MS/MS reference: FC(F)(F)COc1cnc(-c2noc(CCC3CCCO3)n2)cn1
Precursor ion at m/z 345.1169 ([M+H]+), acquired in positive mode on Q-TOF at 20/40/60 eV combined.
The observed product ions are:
81.071|32 "C6H9+"
84.045|41
85.029|24
126.092|27
127.076|33
219.049|27 "C7H6F3N4O+"
220.034|35
345.117|100 "C14H16F3N4O3+"
Ion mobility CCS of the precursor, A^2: 175.2
